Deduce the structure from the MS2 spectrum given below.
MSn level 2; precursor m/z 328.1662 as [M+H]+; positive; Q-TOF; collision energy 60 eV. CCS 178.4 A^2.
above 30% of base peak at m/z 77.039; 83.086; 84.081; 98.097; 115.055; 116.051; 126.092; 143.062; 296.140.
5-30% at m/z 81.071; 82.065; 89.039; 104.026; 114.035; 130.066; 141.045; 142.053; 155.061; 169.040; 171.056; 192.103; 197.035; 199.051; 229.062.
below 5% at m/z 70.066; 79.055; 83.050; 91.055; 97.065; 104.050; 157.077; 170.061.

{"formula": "C18H21N3O3", "smiles": "N1(C(=O)c2cc(C(=O)OC)nn2-c2ccccc2)CCCC(C)C1"}
